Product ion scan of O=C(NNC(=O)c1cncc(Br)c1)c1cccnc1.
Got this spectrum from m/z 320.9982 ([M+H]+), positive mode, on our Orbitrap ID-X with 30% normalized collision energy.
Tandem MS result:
strong (>30%): 120.0555 121.0395 124.0391 197.9660 302.9877 320.9981
medium (5-30%): 106.0286 137.0582 183.9393 198.9502 201.9497
weak (<5%): 78.0337 96.0443 123.0552 137.0344 155.9444 173.9548
